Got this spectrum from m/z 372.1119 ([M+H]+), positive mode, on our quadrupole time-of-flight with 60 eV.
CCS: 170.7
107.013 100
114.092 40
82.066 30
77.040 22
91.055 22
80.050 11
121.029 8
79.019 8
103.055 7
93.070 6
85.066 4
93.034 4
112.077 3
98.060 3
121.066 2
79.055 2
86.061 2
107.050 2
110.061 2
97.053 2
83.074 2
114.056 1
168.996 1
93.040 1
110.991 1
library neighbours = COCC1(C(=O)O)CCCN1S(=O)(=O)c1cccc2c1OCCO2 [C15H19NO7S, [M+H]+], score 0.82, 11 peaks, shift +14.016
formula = C16H21NO7S
fragments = 114.092 C6H12NO+, 107.013 C6H3O2+, 82.066 C5H8N+
smiles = COCC1(C(=O)O)CCCN1S(=O)(=O)c1cccc2c1OCCCO2
name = 1-(3,4-dihydro-2H-1,5-benzodioxepine-6-sulfonyl)-2-(methoxymethyl)pyrrolidine-2-carboxylic acid
